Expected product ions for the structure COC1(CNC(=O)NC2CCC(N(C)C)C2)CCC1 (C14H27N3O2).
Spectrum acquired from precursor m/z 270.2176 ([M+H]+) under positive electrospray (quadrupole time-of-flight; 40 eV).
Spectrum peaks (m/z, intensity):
- dominant, above 30% of base peak: 112.113 [C7H14N+] 155.118 [C8H15N2O+]
- intermediate, 5-30%: 84.081 [C5H10N+] 129.139 [C7H17N2+]
